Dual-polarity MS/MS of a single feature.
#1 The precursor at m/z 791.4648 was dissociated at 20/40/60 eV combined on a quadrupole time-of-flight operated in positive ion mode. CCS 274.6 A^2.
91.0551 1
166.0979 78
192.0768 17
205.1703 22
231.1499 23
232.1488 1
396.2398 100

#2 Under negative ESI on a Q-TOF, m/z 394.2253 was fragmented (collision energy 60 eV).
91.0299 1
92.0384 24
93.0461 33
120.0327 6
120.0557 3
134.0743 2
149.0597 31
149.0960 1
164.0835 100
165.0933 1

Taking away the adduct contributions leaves 395.2288 from 791.4648 as [2M+H]+; 395.2326 from 394.2253 as [M-H]-.
1. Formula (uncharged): C22H29N5O2
2. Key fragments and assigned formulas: from the [2M+H]+ precursor, 396.2398 C22H30N5O2+; 231.1499 C14H19N2O+; 205.1703 C13H21N2+; 192.0768 C9H10N3O2+; 166.0979 C8H12N3O+
3. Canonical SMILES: CN(C)C(=O)c1cc(NC(=O)NCC2CCCN(Cc3ccccc3)C2)ccn1
